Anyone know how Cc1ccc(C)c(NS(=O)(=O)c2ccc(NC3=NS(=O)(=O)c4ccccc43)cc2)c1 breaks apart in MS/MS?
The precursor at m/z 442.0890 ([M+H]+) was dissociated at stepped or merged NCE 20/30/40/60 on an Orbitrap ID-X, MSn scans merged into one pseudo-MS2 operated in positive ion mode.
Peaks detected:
120.0805,1.00 121.0883,0.48 106.0650,0.43 442.0880,0.34 258.0455,0.24 77.0385,0.16 91.0541,0.13 378.1265,0.13 93.0697,0.09 95.0490,0.08 193.0756,0.05 290.0355,0.05 51.0229,0.05 79.0541,0.04 103.0541,0.04 65.0385,0.04
